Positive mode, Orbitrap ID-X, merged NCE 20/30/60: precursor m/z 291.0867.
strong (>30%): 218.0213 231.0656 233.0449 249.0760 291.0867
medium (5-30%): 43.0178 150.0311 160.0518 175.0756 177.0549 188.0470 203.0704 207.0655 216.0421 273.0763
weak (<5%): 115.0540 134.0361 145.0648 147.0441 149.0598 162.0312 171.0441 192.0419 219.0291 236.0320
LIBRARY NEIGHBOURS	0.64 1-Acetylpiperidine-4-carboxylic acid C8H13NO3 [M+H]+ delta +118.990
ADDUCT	[M+H]+
FORMULA	C15H14O6
FRAGMENTS	249.0760 C13H13O5+; 233.0449 C12H9O5+; 231.0656 C13H11O4+
CLASS	Naphthopyranones
NP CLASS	Polyketides; Naphthalenes; Naphthalenes and derivatives
NAME	O8-Demethylfonsecin B
SMILES	COc1cc(O)cc2cc3c(c(O)c12)C(=O)CC(C)(O)O3
MAIN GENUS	Aspergillus
